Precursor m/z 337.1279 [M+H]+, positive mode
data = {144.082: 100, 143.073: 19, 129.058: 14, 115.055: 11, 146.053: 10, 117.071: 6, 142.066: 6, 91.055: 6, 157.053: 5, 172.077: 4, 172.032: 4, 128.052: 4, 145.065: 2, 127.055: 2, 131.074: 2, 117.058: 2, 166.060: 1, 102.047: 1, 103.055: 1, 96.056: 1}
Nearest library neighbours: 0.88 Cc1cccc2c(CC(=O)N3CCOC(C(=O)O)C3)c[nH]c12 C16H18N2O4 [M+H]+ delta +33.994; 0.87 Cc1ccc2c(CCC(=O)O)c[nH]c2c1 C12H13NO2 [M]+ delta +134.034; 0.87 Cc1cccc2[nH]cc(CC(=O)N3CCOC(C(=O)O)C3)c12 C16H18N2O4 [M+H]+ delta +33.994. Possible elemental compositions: C13H24F4OS2 (+0.5 ppm), C16H15F3N4O (+2.5 ppm), C10H17F5N4O3 (-4.3 ppm), C15H23ClF2N2S (-9.6 ppm); 68 CHNOPSFCl formulas within 10 ppm. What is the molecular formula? C16H15F3N4O. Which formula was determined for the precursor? C16H16F3N4O+. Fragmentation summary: 172.077 C11H10NO+; 172.032 C6H4F2N3O+; 146.053 C5H6F2N3+. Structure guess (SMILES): Cc1c(C(F)(F)F)n[nH]c1NC(=O)Cc1c[nH]c2cccc(C)c12. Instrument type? Bruker timsTOF Pro 2. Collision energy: 60 eV. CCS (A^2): 171.2.
